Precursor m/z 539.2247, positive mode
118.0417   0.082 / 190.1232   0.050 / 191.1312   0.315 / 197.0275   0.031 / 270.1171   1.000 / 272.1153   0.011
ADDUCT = [2M+H]+
FORMULA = C13H19NO3S
FRAGMENTS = 270.1171 C13H20NO3S+; 191.1312 C12H17NO+; 118.0417 C8H6O+
GROUPS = amide; sulfone; benzene ring
SMILES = CCN(CC)C(=O)c1ccc(CS(C)(=O)=O)cc1
NAME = N,N-diethyl-4-(methanesulfonylmethyl)benzamide
INSTRUMENT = Bruker timsTOF Pro 2
COLLISION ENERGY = stepped 20/40/60 eV
CCS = 216.4
